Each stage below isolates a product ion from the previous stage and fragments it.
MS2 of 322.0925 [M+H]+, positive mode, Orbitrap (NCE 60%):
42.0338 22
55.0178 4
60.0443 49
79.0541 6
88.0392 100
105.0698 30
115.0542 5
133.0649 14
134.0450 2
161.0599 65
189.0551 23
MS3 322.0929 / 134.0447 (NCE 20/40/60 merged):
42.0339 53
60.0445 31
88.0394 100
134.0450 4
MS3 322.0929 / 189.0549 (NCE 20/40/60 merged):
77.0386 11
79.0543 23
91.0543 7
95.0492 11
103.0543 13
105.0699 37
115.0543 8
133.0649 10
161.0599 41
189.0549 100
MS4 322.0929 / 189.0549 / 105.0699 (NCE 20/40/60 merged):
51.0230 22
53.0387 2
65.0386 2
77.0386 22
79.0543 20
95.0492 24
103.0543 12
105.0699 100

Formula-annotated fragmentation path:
C15H16NO7+, minus C11H8O3 gives C4H8NO4+
C15H16NO7+, minus C4H7NO4 gives C11H9O3+
{"formula": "C15H15NO7", "name": "Calcein Blue", "smiles": "Cc1cc(=O)oc2c(CN(CC(=O)O)CC(=O)O)c(O)ccc12"}
